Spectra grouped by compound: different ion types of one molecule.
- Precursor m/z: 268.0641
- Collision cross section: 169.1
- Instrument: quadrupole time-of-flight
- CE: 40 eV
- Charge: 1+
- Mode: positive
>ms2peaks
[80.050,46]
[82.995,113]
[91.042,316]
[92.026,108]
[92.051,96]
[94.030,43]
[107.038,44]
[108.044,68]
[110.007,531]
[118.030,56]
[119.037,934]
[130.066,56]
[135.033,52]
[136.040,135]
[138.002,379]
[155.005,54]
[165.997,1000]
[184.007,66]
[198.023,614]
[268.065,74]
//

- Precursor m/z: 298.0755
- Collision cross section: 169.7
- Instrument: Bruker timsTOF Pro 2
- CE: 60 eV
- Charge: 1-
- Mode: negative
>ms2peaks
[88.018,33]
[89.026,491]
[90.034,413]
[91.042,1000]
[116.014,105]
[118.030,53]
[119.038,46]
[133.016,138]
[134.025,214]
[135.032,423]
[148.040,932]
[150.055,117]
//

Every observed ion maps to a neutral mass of 299.0830 from 268.0641 as [M+H-CH3OH]+; 299.0828 from 298.0755 as [M-H]-.
formula: C13H17NO5S
fragments: from the [M-H]- precursor, 150.055 C8H8NO2-, 148.040 C8H6NO2-, 135.032 C7H5NO2-, 134.025 C7H4NO2-, 90.034 C6H4N-
smiles: COC(=O)c1ccc(NS(=O)(=O)CC2CCCO2)cc1
